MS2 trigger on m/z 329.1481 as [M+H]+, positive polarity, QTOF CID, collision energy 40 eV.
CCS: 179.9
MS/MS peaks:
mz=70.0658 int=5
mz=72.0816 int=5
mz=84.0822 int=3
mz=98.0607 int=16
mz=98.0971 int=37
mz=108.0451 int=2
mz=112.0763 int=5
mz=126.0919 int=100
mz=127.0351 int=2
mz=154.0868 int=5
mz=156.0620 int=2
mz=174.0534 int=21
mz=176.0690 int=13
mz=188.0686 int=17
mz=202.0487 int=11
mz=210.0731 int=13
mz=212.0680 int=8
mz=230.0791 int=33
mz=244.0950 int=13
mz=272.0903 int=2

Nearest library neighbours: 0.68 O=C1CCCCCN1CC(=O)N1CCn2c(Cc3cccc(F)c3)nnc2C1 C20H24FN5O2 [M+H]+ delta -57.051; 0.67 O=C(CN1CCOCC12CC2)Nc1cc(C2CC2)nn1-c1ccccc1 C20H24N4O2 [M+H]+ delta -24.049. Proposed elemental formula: C16H19F3N2O2. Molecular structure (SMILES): CCN1CC(C(=O)Nc2ccc(C)c(C(F)(F)F)c2)CCC1=O. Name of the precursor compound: 1-ethyl-N-[4-methyl-3-(trifluoromethyl)phenyl]-6-oxopiperidine-3-carboxamide.
